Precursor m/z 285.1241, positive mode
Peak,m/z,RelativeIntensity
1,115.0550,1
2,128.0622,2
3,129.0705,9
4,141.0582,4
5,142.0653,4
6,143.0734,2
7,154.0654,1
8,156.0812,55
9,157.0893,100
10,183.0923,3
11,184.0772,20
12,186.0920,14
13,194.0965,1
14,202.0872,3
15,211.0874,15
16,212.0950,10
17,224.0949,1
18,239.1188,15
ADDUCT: [M+H]+
CANDIDATE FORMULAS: C16H16N2O3 (+2.6 ppm), C12H20F3O2P (+5.4 ppm), C7H21N6O2PS (-5.7 ppm), C16H16F4 (-7.0 ppm), C9H13FN8O2 (+8.0 ppm); 31 CHNOPSFCl formulas within 10 ppm
FORMULA: C16H16N2O3
FRAGMENTS: 239.1188 C15H15N2O+; 211.0874 C13H11N2O+; 184.0772 C12H10NO+; 157.0893 C11H11N+; 156.0812 C11H10N+
GROUPS: carboxylic acid; amide; benzene ring; pyridine
SMILES: Cc1ccc2cc(C(=O)NC3(C(=O)O)CC3)c(C)nc2c1
INSTRUMENT: Bruker timsTOF Pro 2
COLLISION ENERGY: 40 eV
CCS: 166.8
